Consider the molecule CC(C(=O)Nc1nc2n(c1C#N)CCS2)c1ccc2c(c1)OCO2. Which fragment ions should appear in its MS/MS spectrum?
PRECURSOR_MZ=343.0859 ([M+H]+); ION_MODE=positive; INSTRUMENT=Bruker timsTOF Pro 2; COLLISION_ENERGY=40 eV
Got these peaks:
91.0545	22	C7H7+
108.0577	4
119.0500	34	C8H7O+
121.0649	3	C8H9O+
139.0078	4	C4H3N4S+
149.0600	100	C9H9O2+
167.0394	39	C6H7N4S+
Collision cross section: 258.4
